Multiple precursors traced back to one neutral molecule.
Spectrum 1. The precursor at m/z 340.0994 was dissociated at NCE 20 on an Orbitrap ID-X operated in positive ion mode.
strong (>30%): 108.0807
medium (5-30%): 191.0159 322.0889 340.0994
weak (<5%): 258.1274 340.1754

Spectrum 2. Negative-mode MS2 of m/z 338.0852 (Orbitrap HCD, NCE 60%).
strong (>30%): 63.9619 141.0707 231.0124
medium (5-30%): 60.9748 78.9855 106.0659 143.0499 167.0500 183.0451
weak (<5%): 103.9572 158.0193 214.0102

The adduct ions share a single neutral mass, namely 339.0921 from 340.0994 as [M+H]+; 339.0925 from 338.0852 as [M-H]-.
- Formula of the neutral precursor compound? C19H17NO3S
- Key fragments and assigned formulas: from the [M+H]+ precursor, 322.0889 C19H16NO2S+; 191.0159 C10H7O2S+; 108.0807 C7H10N+
- Can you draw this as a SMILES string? Cc1cccc(NC(=O)CS(=O)(=O)c2ccc3ccccc3c2)c1
- Compound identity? N-(3-methylphenyl)-2-(2-naphthylsulfonyl)acetamide
